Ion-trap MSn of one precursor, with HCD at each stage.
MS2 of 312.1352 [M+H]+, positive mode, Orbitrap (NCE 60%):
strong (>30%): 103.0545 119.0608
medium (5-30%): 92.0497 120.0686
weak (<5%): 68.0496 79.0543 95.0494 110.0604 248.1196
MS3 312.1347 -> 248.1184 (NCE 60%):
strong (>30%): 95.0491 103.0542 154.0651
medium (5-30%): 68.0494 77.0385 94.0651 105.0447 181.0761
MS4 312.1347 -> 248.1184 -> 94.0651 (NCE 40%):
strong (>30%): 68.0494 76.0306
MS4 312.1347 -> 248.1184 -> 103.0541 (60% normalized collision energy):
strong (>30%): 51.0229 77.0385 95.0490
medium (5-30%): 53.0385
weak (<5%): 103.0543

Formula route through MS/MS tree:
C17H18N3O3+ -(CH4O3)-> C16H14N3+ -(C8H7N3)-> C8H7+
Determine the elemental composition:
C17H17N3O3
Structure, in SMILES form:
O=C(NCC(C(=O)O)c1ccccc1)c1ccnc(C2CC2)n1
